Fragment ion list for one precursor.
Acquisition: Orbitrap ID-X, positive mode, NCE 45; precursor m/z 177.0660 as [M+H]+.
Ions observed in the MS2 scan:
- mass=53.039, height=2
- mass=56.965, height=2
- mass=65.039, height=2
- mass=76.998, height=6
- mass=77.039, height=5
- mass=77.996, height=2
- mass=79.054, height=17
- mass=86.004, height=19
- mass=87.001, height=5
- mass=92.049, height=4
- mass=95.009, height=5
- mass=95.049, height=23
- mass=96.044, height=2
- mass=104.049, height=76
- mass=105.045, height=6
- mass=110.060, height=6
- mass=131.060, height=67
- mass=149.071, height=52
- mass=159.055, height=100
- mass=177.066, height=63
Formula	C9H8N2O2
Smiles	Cc1ccn2cnc(C(=O)O)c2c1
